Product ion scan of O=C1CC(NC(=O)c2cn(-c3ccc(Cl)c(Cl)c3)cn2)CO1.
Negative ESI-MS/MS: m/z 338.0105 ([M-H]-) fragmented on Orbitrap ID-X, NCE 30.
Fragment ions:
**Strong [over 30%]** 210.9836 [C9H5Cl2N2-]
**Medium [5 to 30%]** 41.9981 [CNO-],50.0032 [C3N-],159.9725,235.9793 [C10H4Cl2N3-],253.9897 [C10H6Cl2N3O-],294.0211 [C13H10Cl2N3O-]
**Weak [up to 5%]** 83.0135 [C4H3O2-],251.0148
